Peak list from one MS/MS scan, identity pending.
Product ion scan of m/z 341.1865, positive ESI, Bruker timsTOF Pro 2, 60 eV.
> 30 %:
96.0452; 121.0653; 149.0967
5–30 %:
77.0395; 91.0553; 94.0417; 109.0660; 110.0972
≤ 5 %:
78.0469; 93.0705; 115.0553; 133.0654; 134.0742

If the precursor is [M+H]+, then M = 341.1865 - 1.0073 = 340.1792 Da.
Accurate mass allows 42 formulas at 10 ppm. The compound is C20H24N2O3 (+1.6 ppm, 10 rings plus double bonds).
Main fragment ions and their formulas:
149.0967 C10H13O+, loss of C10H12N2O2
121.0653 C8H9O+, loss of C12H16N2O2
109.0660 C7H9O+, loss of C13H16N2O2
96.0452 C5H6NO+, loss of C15H19NO2
91.0553 C7H7+, loss of C13H18N2O3
Structural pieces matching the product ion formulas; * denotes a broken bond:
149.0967 *C(C)(C)c1ccc(OC)cc1
109.0660 *c1ccc(OC)cc1
96.0452 *Oc1cccnc1
Answer: C20H24N2O3, COc1ccc(C(C)(C)C(=O)N2CCC(Oc3cccnc3)C2)cc1
